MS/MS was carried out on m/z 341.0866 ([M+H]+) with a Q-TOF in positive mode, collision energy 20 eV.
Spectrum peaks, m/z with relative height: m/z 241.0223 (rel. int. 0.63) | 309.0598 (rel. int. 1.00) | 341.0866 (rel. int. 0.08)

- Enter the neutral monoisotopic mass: 340.0783
- Formula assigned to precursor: C14H12F3N4O3+
- Assign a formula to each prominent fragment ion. 309.0598 C13H8F3N4O2+
- State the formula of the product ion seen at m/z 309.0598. C13H8F3N4O2+
- Which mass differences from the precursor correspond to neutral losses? CH4O (methanol) to 309.0598
- Formula: C14H11F3N4O3
- RDB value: 10
- What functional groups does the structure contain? methoxy, benzene ring, trifluoromethyl
- Identify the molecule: 3-(1-methoxyethyl)-5-{4-[5-(trifluoromethyl)-1,2,4-oxadiazol-3-yl]phenyl}-1,2,4-oxadiazole
- Any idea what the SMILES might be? COC(C)c1noc(-c2ccc(-c3noc(C(F)(F)F)n3)cc2)n1
